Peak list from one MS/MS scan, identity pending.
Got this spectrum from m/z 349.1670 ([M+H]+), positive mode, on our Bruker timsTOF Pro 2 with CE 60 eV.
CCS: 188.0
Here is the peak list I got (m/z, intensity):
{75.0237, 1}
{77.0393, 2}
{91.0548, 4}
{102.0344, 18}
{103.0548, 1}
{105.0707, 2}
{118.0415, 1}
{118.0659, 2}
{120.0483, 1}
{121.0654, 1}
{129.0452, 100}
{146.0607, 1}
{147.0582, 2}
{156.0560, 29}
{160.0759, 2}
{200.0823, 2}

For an [M+H]+ ion, the uncharged species has mass 349.1670 - 1.0073 = 348.1597 Da.
A 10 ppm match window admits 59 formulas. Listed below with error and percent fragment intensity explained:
C13H20N10S +1.2 ppm, 100%
C20H20N4O2 +3.2 ppm, 98%
C17H24N4O2S -6.5 ppm, 100%
Tied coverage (C20H20N4O2 / C13H20N10S). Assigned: C20H20N4O2 | +3.2 ppm | RDBE 13
Candidate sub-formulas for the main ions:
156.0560 C9H6N3+, loss of C11H15NO2
129.0452 C8H5N2+, loss of C12H16N2O2
102.0344 C7H4N+, loss of C13H17N3O2
91.0548 C7H7+, loss of C13H14N4O2; benzyl/tropylium
Annotation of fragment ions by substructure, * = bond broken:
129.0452 *c1cnc2ccccc2n1
Structure: COc1ccccc1C1CN(C(=O)c2cnc3ccccc3n2)CCN1 (C20H20N4O2).
